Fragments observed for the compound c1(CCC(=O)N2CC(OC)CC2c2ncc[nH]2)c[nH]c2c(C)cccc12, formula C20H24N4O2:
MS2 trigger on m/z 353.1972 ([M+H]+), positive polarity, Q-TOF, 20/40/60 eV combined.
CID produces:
mz: [68.0505,69.0457,78.0349,95.0609,100.0762,115.0550,119.0610,142.0660,143.0735,144.0814,168.1138,259.1447,353.1979]
y: [7,23,2,2,17,2,62,2,5,88,36,3,100]
ion: ["C4H6N+","C3H5N2+","C5H4N+","C5H7N2+","C5H10NO+","C9H7+","C7H7N2+","C10H8N+","C10H9N+","C10H10N+","C8H14N3O+","C15H19N2O2+","C20H25N4O2+"]
